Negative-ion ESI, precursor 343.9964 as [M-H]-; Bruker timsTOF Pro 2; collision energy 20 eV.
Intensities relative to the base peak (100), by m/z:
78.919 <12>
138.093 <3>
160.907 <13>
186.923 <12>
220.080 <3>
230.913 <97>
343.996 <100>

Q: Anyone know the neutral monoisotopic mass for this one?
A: 345.0034
Q: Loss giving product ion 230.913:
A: C6H11NO
Q: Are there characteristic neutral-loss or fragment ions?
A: 78.919 = bromide
Q: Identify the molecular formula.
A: C13H16BrNO3S
Q: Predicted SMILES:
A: CCC1(C(=O)NC(Cc2sccc2Br)C(=O)O)CC1
